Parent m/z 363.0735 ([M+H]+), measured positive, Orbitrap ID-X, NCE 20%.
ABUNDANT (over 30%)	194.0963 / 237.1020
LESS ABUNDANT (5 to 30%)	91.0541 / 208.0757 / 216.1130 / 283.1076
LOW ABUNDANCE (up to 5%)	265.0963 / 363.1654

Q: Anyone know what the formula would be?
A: C16H15N2O6P
Q: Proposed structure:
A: O=C1NC(c2ccccc2)(c2ccccc2)C(=O)N1COP(=O)(O)O
Q: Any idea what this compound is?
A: Fosphenytoin
